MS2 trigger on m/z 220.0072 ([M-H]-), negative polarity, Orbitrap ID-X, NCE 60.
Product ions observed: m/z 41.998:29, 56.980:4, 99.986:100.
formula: C10H7NO3S
fragments: 99.986 C3H2NOS-
smiles: O=C(O)c1cccc(Oc2nccs2)c1
name: 3-(1,3-thiazol-2-yloxy)benzoic acid
